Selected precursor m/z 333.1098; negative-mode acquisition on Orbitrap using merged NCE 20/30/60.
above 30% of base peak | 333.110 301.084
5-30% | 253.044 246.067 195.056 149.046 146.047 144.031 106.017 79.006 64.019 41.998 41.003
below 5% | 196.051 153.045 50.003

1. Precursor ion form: [M-H]-
2. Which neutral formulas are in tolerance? C17H22N2OS2 (-0.8 ppm), C17H14N6O2 (-2.2 ppm), C18H23O2PS (+4.3 ppm), C17H16F6 (+4.4 ppm); 38 CHNOPSFCl formulas within 5 ppm
3. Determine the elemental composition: C17H14N6O2
4. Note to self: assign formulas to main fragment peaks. 301.084 C16H9N6O-; 149.046 C6H5N4O-; 146.047 C6H4N5-; 41.998 CNO-; 41.003 C2HO-
5. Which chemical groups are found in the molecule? amide, methoxy, benzene ring, pyridine
6. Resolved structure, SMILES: COc1ccc2nnc(CNC(=O)c3ccc4ncccc4c3)n2n1
